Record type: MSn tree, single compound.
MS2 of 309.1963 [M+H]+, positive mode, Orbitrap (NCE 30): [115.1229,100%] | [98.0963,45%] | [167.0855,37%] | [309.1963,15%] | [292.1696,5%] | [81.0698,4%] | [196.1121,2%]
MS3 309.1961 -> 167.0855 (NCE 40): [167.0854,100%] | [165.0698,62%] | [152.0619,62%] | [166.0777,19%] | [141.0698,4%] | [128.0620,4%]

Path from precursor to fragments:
C20H25N2O+ -(C7H14N2O)-> C13H11+
Best-fit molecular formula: C20H24N2O. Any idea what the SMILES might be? CC1CC(CN)CN1C(=O)Cc1ccc(-c2ccccc2)cc1.
